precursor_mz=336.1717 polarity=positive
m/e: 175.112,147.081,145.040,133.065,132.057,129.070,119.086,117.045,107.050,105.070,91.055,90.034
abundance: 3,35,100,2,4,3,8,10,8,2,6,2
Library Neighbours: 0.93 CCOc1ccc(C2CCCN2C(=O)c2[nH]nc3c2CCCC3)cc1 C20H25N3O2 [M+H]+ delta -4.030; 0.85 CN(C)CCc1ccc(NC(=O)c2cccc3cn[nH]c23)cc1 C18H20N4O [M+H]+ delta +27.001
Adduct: [M+H]+
Candidate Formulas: C12H23ClFN7O (+2.3 ppm), C20H21N3O2 (+3.1 ppm), C16H27ClFNO3 (-5.7 ppm), C11H24F3N3O5 (-7.1 ppm), C17H22F5N (-8.4 ppm); 35 CHNOPSFCl formulas within 10 ppm
Formula: C20H21N3O2
Diagnostic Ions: 91.055 = benzyl/tropylium
Smiles: CCOc1ccc(C2CCCN2C(=O)c2cn3ccccc3n2)cc1
Instrument: Bruker timsTOF Pro 2
Collision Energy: 40 eV
Ccs: 181.5
